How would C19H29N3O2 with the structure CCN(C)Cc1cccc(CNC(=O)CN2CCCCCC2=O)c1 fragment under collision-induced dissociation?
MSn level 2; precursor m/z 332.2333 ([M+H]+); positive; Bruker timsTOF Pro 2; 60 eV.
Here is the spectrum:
# over 30%
98.097 [C6H12N+] 105.070 [C8H9+]
# 5 to 30%
77.039 [C6H5+] 79.055 [C6H7+] 91.055 [C7H7+] 95.050 [C6H7O+] 96.081 [C6H10N+] 103.055 [C8H7+] 120.081 [C8H10N+] 121.065 126.092 [C7H12NO+]
# up to 5%
81.071 [C6H9+] 93.071 [C7H9+] 117.058 [C8H7N+] 124.076 [C7H10NO+] 132.082 [C9H10N+]
Collision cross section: 176.3
